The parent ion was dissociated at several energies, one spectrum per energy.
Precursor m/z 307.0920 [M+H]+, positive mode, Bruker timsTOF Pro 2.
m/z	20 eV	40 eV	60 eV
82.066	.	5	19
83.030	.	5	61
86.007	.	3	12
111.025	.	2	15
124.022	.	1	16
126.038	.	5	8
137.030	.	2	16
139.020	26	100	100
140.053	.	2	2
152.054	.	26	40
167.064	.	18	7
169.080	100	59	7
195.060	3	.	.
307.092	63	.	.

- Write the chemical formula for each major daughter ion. 139.020 C7H4FO2+, 111.025 C6H4FO+, 83.030 C5H4F+, 82.066 C5H8N+
- Chemical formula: C15H15FN2O2S
- Propose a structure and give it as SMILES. O=C(c1c(O)cccc1F)N1CCC(c2nccs2)CC1
